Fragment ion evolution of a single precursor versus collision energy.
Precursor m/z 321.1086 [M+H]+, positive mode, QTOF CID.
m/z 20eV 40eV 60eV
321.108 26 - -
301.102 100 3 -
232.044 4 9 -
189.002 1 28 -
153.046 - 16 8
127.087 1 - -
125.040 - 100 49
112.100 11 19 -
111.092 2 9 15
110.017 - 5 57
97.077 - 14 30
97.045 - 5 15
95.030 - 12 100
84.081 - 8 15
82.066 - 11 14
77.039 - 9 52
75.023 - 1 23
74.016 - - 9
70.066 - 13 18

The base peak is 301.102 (C13H18FN2O3S+) when the collision energy is low and 95.030 (C6H4F+) when it is high.
FORMULA: C13H18F2N2O3S
SMILES: COc1cc(S(=O)(=O)N2CCNCC(C)(F)C2)ccc1F
